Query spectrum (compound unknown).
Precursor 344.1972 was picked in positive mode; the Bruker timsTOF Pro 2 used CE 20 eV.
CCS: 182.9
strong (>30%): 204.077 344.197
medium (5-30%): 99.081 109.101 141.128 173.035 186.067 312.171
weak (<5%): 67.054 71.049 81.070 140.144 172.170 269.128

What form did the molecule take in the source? [M+H]+
For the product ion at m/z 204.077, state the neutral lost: C9H16O
Assigned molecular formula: C19H25N3O3
How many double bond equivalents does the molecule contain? 9
Name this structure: N-(2,2-diethyl-3-methoxycyclobutyl)-N-methyl-4-oxo-1,4-dihydrocinnoline-3-carboxamide
SMILES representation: CCC1(CC)C(OC)CC1N(C)C(=O)c1n[nH]c2ccccc2c1=O
